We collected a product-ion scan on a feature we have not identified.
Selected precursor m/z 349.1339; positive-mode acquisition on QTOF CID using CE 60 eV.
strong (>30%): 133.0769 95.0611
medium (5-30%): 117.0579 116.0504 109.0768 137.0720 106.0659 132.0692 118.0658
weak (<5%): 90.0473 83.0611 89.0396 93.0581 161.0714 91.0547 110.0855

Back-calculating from [M+H]+, 349.1339 - 1.0073 yields a neutral mass of 348.1266 Da.
Of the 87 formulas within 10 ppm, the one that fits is C16H20N4O3S (+2.9 ppm, RDBE 9).
Which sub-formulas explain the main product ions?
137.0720 C7H9N2O+, loss of C9H12N2O2S
133.0769 C8H9N2+, loss of C8H12N2O3S
117.0579 C8H7N+, loss of C8H14N3O3S
116.0504 C8H6N+, loss of C8H15N3O3S
109.0768 C6H9N2+, loss of C10H12N2O3S
106.0659 C7H8N+, loss of C9H13N3O3S
95.0611 C5H7N2+, loss of C11H14N2O3S
Bond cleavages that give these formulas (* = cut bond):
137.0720 *C(=O)CCc1cnn(C)c1
133.0769 *Nc1cccc2c1CCN2*
117.0579 *c1cccc2c1CCN2*
116.0504 *c1cccc2c1CCN2*
It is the C16H20N4O3S compound drawn as c1ccc(NC(=O)CCc2cnn(C)c2)c2c1N(S(C)(=O)=O)CC2.
